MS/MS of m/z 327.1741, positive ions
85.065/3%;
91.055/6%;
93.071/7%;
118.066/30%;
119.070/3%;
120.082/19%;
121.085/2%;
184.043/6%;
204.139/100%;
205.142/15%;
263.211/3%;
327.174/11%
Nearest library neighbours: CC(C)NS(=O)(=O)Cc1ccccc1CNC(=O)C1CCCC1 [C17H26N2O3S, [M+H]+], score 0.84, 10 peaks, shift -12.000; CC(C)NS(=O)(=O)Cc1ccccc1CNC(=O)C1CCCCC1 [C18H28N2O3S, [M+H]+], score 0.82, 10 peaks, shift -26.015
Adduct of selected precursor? [M+H]+
Molecular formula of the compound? C16H26N2O3S
What's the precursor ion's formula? C16H27N2O3S+
Assign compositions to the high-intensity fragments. 204.139 C13H18NO+; 120.082 C8H10N+; 118.066 C8H8N+; 93.071 C7H9+; 91.055 C7H7+
Propose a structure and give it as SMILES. CC(C)NS(=O)(=O)Cc1ccccc1CNC(=O)C(C)(C)C
Instrument: Bruker timsTOF Pro 2
Collision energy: 20/40/60 eV combined
Collision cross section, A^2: 177.0
